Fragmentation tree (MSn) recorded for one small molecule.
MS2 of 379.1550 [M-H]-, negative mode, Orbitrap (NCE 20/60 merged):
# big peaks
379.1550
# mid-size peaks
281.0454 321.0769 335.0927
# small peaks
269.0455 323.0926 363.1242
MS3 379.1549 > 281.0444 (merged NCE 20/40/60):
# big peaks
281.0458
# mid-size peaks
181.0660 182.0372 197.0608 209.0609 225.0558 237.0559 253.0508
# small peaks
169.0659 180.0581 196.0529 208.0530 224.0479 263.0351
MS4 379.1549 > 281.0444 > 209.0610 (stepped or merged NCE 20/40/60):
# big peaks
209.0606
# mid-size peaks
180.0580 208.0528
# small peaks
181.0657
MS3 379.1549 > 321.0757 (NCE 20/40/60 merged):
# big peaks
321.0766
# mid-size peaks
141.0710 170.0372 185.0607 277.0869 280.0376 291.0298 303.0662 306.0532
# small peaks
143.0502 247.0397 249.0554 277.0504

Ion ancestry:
C23H23O5- -(C4H10)-> C19H13O5-
1. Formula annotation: C23H24O5
2. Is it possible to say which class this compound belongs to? Organoheterocyclic compounds > Benzopyrans
3. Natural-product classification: Shikimates and Phenylpropanoids; Xanthones
4. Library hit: 8-Desoxygartanin
5. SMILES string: CC(C)=CCc1c(O)c(CC=C(C)C)c2oc3c(O)cccc3c(=O)c2c1O
